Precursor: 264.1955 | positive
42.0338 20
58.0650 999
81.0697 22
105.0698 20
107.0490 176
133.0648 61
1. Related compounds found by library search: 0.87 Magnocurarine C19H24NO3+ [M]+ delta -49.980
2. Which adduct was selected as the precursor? [M+H]+
3. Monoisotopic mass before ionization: 263.1885
4. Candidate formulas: C16H25NO2 (-1.2 ppm), C11H26ClN5 (+2.1 ppm), C9H25N7S (-3.8 ppm), C9H22FN7O (+4.7 ppm)
5. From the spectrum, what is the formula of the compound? C16H25NO2
6. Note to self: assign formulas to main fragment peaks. 133.0648 C9H9O+, 107.0490 C7H7O+, 58.0650 C3H8N+
7. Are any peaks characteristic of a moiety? 58.0650 = dimethyliminium
8. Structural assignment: CN(C)CC(c1ccc(O)cc1)C1(O)CCCCC1
9. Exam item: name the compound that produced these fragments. Desvenlafaxine
10. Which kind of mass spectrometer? Orbitrap ID-X
11. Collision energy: NCE 60%
